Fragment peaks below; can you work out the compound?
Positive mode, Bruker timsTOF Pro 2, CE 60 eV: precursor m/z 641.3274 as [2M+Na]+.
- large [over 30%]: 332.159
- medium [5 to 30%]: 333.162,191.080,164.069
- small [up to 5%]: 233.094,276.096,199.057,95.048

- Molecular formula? C15H23N3O4
- Moieties: carboxylic acid, amide, methoxy, pyrrolidine, pyrazole
- Structural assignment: COC1CC(CC(=O)O)N(C(=O)c2cnn(C(C)(C)C)c2)C1
